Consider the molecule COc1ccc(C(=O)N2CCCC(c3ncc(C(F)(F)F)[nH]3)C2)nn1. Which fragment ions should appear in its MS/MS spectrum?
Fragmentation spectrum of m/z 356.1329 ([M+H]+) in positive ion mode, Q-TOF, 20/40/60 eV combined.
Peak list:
<mz_values>109.0401 137.0349 181.0774 183.0732 201.0839 203.0795 336.1272 356.1335</mz_values>
<intensity_values>212 216 369 194 178 169 253 999</intensity_values>
<assignment>"C5H5N2O+" "C6H5N2O2+" "" "C9H9F2N2+" "" "C9H10F3N2+" "C15H16F2N5O2+" "C15H17F3N5O2+"</assignment>
